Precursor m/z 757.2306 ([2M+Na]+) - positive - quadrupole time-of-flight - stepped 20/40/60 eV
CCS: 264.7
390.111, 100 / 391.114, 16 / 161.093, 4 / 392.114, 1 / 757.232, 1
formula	C16H21N3O5S
groups	carboxylic acid; sulfonamide; benzene ring; pyrazole
smiles	CCOc1ccc(S(=O)(=O)Nc2cc(C)n(C(C)C)n2)cc1C(=O)O
name	2-ethoxy-5-{[5-methyl-1-(propan-2-yl)-1H-pyrazol-3-yl]sulfamoyl}benzoic acid
